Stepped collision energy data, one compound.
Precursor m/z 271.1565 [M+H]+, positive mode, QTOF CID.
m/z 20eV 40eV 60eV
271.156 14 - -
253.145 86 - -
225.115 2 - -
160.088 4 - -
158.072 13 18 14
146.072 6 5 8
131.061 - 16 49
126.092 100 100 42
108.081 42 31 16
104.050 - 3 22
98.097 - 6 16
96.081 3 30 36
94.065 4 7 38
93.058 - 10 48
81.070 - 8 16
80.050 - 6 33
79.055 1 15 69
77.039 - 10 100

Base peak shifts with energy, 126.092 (C7H12NO+) first, then 77.039 (C6H5+) at the top of the ramp.
1. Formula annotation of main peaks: 253.145 C15H17N4+; 158.072 C9H8N3+; 126.092 C7H12NO+; 108.081 C7H10N+; 98.097 C6H12N+; 96.081 C6H10N+; 94.065 C6H8N+; 93.058 C6H7N+
2. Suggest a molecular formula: C15H18N4O
3. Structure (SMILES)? OC1CN(Cc2ncnn2-c2ccccc2)CC12CC2
